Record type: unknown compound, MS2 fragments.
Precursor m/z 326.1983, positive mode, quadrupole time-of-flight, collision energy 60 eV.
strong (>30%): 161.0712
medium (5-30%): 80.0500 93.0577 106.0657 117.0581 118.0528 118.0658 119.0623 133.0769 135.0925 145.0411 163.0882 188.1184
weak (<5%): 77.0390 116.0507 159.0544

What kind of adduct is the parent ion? [M+H]+. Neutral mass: 325.1903. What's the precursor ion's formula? C18H24N5O+. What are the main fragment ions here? 188.1184 C11H14N3+, 161.0712 C9H9N2O+, 135.0925 C8H11N2+, 133.0769 C8H9N2+, 119.0623 C7H7N2+, 118.0528 C7H6N2+, 106.0657 C7H8N+, 93.0577 C6H7N+. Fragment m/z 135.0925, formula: C8H11N2+. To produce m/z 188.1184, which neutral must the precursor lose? C7H10N2O. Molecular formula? C18H23N5O. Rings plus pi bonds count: 10. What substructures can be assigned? amide, tertiary amine, pyridine, pyrazole. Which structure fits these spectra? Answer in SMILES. n1ccc2c(c1)CCN2C(=O)c1cnn2c1CC(CN(C)C)CC2.
